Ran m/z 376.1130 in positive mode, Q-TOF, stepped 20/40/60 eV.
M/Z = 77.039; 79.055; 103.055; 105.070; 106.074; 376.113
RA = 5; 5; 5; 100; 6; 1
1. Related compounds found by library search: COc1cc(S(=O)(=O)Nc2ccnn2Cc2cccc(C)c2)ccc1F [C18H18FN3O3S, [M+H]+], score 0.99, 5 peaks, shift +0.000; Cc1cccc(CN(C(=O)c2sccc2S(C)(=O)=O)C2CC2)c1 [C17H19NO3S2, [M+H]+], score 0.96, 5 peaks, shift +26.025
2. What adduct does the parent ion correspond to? [M+H]+
3. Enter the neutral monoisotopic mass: 375.1053
4. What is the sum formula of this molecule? C18H18FN3O3S
5. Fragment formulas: 105.070 C8H9+, 103.055 C8H7+, 79.055 C6H7+
6. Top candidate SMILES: COc1cc(S(=O)(=O)Nc2ccnn2Cc2ccc(C)cc2)ccc1F
